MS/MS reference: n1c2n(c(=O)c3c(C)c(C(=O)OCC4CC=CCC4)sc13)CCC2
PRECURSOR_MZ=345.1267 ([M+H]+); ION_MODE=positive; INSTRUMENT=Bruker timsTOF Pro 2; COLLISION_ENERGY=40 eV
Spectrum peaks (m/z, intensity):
207.059 (7) C10H11N2OS+; 251.049 (100) C11H11N2O3S+; 253.046 (6)
Collision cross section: 188.9
